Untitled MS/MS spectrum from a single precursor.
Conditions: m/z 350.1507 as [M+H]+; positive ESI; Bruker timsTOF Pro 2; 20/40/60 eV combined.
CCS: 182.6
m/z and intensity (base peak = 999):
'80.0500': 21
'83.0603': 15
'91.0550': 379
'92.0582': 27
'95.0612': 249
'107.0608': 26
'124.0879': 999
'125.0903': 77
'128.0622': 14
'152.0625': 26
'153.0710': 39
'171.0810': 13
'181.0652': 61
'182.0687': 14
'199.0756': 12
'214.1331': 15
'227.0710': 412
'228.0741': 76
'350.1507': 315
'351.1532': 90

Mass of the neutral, [M+H]+ basis: 350.1507 - 1.0073 = 349.1434 Da
Candidates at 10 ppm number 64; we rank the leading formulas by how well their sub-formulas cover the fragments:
C11H24N7O2PS -4.5 ppm, 94%
C13H19N9OS +0.3 ppm, 92%
C17H20FN3O4 -1.0 ppm, 91%
C20H19N3O3 +2.2 ppm, 91%
Equal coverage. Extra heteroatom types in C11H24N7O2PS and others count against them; C20H19N3O3 stands (+2.2 ppm, RDBE 13).
Going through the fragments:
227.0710 C14H11O3+, loss of C6H9N3
181.0652 C13H9O+, loss of C7H11N3O2
153.0710 C12H9+, loss of C8H11N3O3
124.0879 C6H10N3+, loss of C14H10O3
95.0612 C5H7N2+, loss of C15H13NO3
91.0550 C7H7+, loss of C13H13N3O3; benzyl/tropylium
Formula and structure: C20H19N3O3; O=C(c1cc(OCc2ccccc2)ccc1O)N1CCc2[nH]ncc2C1
